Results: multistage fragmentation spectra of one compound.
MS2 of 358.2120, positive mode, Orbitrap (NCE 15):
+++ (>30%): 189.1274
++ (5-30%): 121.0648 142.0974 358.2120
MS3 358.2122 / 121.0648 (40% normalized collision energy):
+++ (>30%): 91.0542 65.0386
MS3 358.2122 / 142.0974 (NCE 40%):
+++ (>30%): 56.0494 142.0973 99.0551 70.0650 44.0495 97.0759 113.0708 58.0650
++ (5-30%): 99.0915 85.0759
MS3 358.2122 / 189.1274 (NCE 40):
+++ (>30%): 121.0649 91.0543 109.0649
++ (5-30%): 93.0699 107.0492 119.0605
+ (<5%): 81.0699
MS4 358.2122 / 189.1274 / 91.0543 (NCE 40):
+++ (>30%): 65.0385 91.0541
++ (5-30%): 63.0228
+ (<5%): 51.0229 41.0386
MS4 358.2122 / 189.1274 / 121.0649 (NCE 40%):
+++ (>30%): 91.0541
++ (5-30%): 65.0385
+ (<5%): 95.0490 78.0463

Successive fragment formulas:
C20H28N3O3+, minus C12H19N3O2 gives C8H9O+
C20H28N3O3+, minus C14H16O2 gives C6H12N3O+
C20H28N3O3+, minus C7H11N3O2 gives C13H17O+, minus C6H10O gives C7H7+
C20H28N3O3+, minus C7H11N3O2 gives C13H17O+, minus C5H8 gives C8H9O+
Which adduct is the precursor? [M+H]+
MolecularFormula: C20H27N3O3
Which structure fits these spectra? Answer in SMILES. C1CCCC(C(=O)N2CCN3C(=O)NCC3C2)(c2ccccc2OC)C1
